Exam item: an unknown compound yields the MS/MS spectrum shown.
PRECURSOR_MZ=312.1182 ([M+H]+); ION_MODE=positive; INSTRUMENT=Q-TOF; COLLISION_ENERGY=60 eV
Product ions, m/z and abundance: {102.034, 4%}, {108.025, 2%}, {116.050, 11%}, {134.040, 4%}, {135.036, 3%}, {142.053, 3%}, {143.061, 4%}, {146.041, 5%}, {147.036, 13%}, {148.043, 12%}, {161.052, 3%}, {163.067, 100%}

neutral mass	311.1104
fragments	163.067 C9H8FN2+, 148.043 C5H10NO2S+, 147.036 C8H4FN2+
formula	C14H18FN3O2S
rdbe	7
groups	aniline nitrogen, nitrile, sulfonamide, benzene ring, piperazine, aryl fluoride
name	3-fluoro-4-[4-(propane-1-sulfonyl)piperazin-1-yl]benzonitrile
smiles	Fc1cc(C#N)ccc1N1CCN(S(=O)(=O)CCC)CC1
